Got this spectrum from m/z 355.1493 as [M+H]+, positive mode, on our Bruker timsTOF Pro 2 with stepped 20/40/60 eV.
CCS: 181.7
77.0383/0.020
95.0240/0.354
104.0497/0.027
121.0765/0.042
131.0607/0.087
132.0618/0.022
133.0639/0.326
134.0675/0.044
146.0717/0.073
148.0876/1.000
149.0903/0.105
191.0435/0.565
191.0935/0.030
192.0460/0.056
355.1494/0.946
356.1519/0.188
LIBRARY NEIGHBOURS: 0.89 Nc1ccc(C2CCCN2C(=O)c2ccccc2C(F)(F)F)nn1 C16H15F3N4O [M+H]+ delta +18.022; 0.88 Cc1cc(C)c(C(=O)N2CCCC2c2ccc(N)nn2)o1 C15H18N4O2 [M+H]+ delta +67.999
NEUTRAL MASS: 354.1416
FORMULA: C15H17F3N6O
FRAGMENTS: 191.0435 C7H6F3N2O+; 131.0607 C8H7N2+; 95.0240 C4H3N2O+
SMILES: FC(F)(F)CCn1cc(C(=O)N2CCCC2c2ccc(N)nn2)cn1
NAME: 6-{1-[1-(3,3,3-trifluoropropyl)-1H-pyrazole-4-carbonyl]pyrrolidin-2-yl}pyridazin-3-amine
